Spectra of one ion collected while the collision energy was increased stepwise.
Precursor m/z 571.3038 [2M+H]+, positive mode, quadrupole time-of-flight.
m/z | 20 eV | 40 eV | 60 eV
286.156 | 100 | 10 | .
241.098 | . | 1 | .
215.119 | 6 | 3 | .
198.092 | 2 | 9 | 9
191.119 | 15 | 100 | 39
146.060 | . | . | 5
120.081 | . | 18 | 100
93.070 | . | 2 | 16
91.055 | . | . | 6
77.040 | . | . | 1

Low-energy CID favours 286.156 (C16H20N3O2+), whereas high-energy CID favours 120.081 (C8H10N+).
Question: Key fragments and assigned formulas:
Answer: 286.156 C16H20N3O2+, 191.119 C11H15N2O+, 120.081 C8H10N+, 93.070 C7H9+
Question: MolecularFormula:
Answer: C16H19N3O2
Question: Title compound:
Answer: 3-ethyl-1-({4-[(2-oxo-1,2-dihydropyridin-1-yl)methyl]phenyl}methyl)urea
Question: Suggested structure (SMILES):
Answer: CCNC(=O)NCc1ccc(Cn2ccccc2=O)cc1
